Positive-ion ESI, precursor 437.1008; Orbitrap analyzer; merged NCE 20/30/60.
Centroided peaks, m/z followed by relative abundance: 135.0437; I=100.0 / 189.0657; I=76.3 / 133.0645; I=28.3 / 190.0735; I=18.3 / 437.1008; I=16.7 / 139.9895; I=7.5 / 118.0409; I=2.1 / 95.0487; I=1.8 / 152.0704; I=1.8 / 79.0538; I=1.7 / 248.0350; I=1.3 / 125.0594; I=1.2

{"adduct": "[M+H]+", "candidate_formulas": "C13H18F5N4O5P (+0.1 ppm), C22H17ClN4O4 (-0.7 ppm), C15H27F2O6PS2 (-4.5 ppm); 159 CHNOPSFCl formulas within 5 ppm", "formula": "C22H17ClN4O4", "fragments": "189.0657 C10H9N2O2+; 139.9895 C6H3ClNO+; 135.0437 C8H7O2+", "smiles": "COc1ccc(-c2nnc(COc3ccc(NC(=O)c4cccnc4Cl)cc3)o2)cc1", "name": "2-CHLORO-N-(4-{[5-(4-METHOXYPHENYL)-1,3,4-OXADIAZOL-2-YL]METHOXY}PHENYL)PYRIDINE-3-CARBOXAMIDE"}
